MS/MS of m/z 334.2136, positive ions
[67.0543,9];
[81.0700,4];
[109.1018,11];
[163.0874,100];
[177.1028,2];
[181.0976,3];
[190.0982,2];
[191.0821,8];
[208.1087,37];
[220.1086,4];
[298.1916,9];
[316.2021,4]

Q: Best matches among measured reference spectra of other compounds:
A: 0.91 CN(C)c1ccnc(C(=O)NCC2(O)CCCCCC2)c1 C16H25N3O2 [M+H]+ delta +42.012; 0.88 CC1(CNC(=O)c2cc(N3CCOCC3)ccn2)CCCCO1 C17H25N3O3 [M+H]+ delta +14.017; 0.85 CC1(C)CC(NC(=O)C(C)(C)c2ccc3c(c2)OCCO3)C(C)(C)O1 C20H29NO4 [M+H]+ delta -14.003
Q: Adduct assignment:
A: [M+H]+
Q: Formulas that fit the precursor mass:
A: C15H28FN3O4 (-0.2 ppm), C18H27N3O3 (+3.2 ppm), C18H30ClF2N (+8.5 ppm); 18 CHNOPSFCl formulas within 10 ppm
Q: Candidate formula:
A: C18H27N3O3
Q: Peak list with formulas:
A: 298.1916 C18H24N3O+; 220.1086 C11H14N3O2+; 208.1087 C10H14N3O2+; 191.0821 C10H11N2O2+; 163.0874 C9H11N2O+; 109.1018 C8H13+; 81.0700 C6H9+; 67.0543 C5H7+
Q: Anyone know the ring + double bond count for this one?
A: 7
Q: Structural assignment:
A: O=C(NCC1(O)CCCCCC1)c1cc(N2CCOCC2)ccn1
Q: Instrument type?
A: Bruker timsTOF Pro 2
Q: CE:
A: 40 eV
Q: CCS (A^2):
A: 189.1
